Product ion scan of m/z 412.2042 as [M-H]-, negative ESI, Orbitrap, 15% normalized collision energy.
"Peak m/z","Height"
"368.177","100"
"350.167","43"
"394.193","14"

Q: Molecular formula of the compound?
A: C21H28BN3O5
Q: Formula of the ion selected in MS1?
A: C21H27BN3O5-
Q: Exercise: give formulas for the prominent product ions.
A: 394.193 C21H25BN3O4-; 368.177 C19H23BN3O4-; 350.167 C19H21BN3O3-
Q: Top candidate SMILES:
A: CC(C)CC(NC(=O)C(NC(=O)c1cccc(-c2ccccc2)n1)C(C)O)B(O)O
Q: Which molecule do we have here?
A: Delanzomib
